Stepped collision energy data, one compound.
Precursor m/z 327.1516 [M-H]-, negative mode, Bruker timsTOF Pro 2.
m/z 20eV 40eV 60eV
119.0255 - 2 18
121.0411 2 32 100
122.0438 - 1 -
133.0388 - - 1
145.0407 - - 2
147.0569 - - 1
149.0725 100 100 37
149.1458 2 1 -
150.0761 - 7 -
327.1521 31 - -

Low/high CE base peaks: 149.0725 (C8H9N2O-) / 121.0411 (C6H5N2O-).
fragments	149.0725 C8H9N2O-; 121.0411 C6H5N2O-; 119.0255 C6H3N2O-
formula	C19H21FN2O2
smiles	CC(CC(=O)N1CCCc2cc[nH]c(=O)c21)Cc1cccc(F)c1
